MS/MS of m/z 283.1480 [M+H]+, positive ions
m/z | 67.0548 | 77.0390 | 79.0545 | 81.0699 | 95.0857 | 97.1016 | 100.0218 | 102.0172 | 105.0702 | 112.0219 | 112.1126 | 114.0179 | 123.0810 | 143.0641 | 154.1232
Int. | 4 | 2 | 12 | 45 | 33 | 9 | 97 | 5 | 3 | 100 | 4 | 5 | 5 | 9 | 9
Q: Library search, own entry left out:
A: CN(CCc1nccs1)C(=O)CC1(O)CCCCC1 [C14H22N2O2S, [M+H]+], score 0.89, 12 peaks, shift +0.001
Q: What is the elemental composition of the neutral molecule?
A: C14H22N2O2S
Q: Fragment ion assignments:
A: 112.0219 C5H6NS+; 100.0218 C4H6NS+; 95.0857 C7H11+; 81.0699 C6H9+; 79.0545 C6H7+
Q: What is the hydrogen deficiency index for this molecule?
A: 5
Q: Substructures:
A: amide; alcohol; thiazole
Q: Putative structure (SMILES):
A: CN(CCc1nccs1)C(=O)CC1CCCCC1O
Q: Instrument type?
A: Bruker timsTOF Pro 2
Q: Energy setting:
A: 40 eV
Q: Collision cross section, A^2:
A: 162.8
